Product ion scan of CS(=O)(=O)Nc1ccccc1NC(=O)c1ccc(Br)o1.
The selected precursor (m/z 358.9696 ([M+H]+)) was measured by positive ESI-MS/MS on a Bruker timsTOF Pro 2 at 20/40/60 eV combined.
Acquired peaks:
#mass/charge;Relative;assignment
279.985;100;C11H9BrN2O2+
262.982;59;C11H8BrN2O+
172.924;79;C5H2BrO2+
156.068;21;C10H8N2+
107.061;36;C6H7N2+
CCS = 167.7
